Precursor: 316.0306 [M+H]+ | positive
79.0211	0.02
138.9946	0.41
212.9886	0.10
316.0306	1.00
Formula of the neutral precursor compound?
C15H10ClN3OS
Translate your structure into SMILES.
O=C(Nc1nc(-c2ccccc2)ns1)c1ccccc1Cl
Instrument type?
Orbitrap ID-X
Collision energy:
20% (normalized)
